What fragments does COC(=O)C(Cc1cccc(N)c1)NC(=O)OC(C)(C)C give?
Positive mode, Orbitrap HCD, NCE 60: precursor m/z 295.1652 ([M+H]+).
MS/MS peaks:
High [over 30%]	108.080 / 118.065 / 135.091
Mid [5 to 30%]	91.054 / 106.065 / 136.075 / 146.060
Low [up to 5%]	93.057
